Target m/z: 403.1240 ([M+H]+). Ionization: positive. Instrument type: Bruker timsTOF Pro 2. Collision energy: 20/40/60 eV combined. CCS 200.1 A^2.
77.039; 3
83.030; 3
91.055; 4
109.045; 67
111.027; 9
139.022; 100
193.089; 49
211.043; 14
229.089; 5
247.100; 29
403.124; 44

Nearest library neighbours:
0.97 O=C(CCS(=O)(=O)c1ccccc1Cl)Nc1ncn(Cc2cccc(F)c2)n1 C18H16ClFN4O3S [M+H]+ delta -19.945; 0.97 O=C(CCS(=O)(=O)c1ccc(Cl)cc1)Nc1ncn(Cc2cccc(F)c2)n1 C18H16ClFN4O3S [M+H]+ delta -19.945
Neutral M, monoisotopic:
402.1162
Formulas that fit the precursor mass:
C19H19FN4O3S (+1.3 ppm), C11H18ClF3N8O3 (+6.2 ppm), C22H15FN4O3 (+9.7 ppm); 179 CHNOPSFCl formulas within 10 ppm
Assigned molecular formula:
C19H19FN4O3S
Diagnostic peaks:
109.045 = fluorobenzyl; 91.055 = benzyl/tropylium; 77.039 = phenyl
Identity:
N-{1-[(3-fluorophenyl)methyl]-1H-1,2,4-triazol-3-yl}-3-(4-methylbenzenesulfonyl)propanamide
Best-matching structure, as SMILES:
Cc1ccc(S(=O)(=O)CCC(=O)Nc2ncn(Cc3cccc(F)c3)n2)cc1
